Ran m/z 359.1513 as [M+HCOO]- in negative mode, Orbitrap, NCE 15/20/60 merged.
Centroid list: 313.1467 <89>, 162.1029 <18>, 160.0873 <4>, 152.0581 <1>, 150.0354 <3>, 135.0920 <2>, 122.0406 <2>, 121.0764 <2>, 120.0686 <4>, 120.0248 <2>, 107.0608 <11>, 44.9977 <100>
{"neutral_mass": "314.1543", "precursor_ion": "C18H20FN4O3-", "fragments": "313.1467 C17H18FN4O-; 162.1029 C9H12N3-; 107.0608 C6H7N2-", "neutral_losses": "CH2O2 (formic acid from the adduct) to 313.1467", "formula": "C17H19FN4O", "rdbe": "10", "groups": "urea, benzene ring, pyrazole, aryl fluoride", "smiles": "O=C(NCc1ccc(F)cc1)N1CCn2nc(C3CC3)cc2C1"}
